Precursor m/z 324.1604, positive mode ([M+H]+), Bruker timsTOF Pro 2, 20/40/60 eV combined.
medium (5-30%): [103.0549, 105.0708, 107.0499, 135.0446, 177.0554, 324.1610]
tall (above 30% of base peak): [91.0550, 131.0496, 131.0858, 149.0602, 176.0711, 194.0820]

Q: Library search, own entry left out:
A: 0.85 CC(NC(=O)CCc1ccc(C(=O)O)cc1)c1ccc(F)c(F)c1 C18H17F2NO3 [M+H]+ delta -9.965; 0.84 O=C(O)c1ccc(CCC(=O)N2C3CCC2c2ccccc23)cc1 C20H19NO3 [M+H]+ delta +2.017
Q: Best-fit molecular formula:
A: C20H21NO3
Q: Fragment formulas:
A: 194.0820 C10H12NO3+; 176.0711 C10H10NO2+; 149.0602 C9H9O2+; 131.0858 C10H11+; 131.0496 C9H7O+; 105.0708 C8H9+; 103.0549 C8H7+; 91.0550 C7H7+
Q: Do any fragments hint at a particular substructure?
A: 91.0550 = benzyl/tropylium
Q: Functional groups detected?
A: carboxylic acid; amide; benzene ring
Q: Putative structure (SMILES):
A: CC1(NC(=O)CCc2ccc(C(=O)O)cc2)Cc2ccccc2C1
Q: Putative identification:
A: 4-{2-[(2-methyl-2,3-dihydro-1H-inden-2-yl)carbamoyl]ethyl}benzoic acid
